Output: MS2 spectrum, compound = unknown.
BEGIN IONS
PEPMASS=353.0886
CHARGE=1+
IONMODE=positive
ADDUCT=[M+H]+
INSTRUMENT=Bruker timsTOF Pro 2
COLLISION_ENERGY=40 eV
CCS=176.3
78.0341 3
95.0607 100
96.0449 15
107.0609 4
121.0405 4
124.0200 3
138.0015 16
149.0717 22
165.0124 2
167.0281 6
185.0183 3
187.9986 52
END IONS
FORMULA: C15H14F2N4O2S
SMILES: O=C(CCNC(=O)c1cccnc1SC(F)F)Nc1ccncc1
